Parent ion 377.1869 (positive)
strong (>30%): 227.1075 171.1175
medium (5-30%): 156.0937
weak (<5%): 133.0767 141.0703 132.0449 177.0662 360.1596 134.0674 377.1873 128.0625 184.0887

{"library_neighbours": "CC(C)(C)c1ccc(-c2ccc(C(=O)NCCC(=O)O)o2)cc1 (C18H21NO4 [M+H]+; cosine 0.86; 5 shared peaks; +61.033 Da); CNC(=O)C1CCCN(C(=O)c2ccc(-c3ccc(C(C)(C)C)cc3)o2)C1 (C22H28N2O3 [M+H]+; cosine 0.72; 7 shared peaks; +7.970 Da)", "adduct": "[M+H]+", "formula": "C23H24N2O3", "fragments": "227.1075 C15H15O2+; 171.1175 C13H15+; 156.0937 C12H12+; 133.0767 C8H9N2+; 132.0449 C8H6NO+", "smiles": "CC(C)(C)c1ccc(-c2ccc(C(=O)Nc3ccccc3CC(N)=O)o2)cc1", "instrument": "Bruker timsTOF Pro 2", "collision_energy": "stepped 20/40/60 eV", "ccs": "205.2"}
